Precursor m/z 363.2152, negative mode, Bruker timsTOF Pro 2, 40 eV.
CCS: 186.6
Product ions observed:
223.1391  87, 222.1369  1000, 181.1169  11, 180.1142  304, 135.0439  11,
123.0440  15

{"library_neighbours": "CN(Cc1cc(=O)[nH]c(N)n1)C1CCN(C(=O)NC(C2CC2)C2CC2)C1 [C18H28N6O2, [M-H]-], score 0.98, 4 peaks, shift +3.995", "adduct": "[M-H]-", "neutral_mass": "364.2223", "formula": "C17H28N6O3", "smiles": "C1(CNC(=O)N2CCC(N(C)Cc3cc(=O)[nH]c(N)n3)C2)CCCCO1"}
